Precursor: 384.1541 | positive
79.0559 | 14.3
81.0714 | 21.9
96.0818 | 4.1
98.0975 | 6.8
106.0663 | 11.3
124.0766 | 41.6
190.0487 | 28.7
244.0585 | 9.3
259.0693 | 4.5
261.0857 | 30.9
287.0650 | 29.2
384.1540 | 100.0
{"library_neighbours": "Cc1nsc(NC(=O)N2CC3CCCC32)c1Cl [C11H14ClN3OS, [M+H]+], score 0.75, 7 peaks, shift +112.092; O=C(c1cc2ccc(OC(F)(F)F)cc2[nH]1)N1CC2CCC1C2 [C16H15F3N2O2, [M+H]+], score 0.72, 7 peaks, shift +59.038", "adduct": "[M+H]+", "neutral_mass": "383.1457", "formula": "C18H20F3N3O3", "smiles": "O=C(NC1CCN(c2cccc(OC(F)(F)F)c2)C1=O)N1CCC2CC2C1", "instrument": "Bruker timsTOF Pro 2", "collision_energy": "stepped 20/40/60 eV", "ccs": "192.4"}
